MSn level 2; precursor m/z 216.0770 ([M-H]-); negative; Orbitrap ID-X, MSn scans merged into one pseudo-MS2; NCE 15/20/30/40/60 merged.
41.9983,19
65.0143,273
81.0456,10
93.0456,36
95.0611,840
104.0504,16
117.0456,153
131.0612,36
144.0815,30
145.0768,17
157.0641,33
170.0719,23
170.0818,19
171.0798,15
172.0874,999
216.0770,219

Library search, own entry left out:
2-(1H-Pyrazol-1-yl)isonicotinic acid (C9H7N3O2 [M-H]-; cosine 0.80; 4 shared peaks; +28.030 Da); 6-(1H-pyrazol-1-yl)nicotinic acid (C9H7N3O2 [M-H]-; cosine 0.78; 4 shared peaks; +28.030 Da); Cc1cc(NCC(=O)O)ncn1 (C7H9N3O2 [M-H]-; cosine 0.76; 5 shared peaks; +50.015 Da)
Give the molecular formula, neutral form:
C11H11N3O2
Assign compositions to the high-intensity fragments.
172.0874 C10H10N3-, 95.0611 C5H7N2-, 93.0456 C5H5N2-
What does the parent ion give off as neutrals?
CO2 (carbon dioxide) to 172.0874
Annotation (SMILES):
c1cc(C(=O)O)cnc1-n1nc(C)cc1C
